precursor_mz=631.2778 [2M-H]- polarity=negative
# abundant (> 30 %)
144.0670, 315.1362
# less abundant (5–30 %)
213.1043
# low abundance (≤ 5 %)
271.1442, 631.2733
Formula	C17H20N2O4
Fragments	315.1362 C17H19N2O4-, 213.1043 C13H13N2O-, 144.0670 C6H10NO3-
Rdbe	9
Smiles	c1cc2[nH]ccc2cc1CCC(=O)N1CCOCC1CC(=O)O
Instrument	Bruker timsTOF Pro 2
Collision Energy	stepped 20/40/60 eV
Ccs	243.5
